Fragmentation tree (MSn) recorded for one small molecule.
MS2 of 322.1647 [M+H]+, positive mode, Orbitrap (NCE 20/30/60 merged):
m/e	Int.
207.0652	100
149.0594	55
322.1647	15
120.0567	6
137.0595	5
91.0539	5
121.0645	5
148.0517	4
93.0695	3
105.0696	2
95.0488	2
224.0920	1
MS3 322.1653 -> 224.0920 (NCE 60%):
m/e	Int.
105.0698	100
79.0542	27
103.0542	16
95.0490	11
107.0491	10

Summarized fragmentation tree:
C17H24NO5+ -(C6H10O)-> C11H14NO4+
Question: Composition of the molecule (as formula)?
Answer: C17H23NO5
Question: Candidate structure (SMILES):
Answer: Cc1cc(C(=O)NC(C)C2CCCO2)cc(C)c1OCC(=O)O
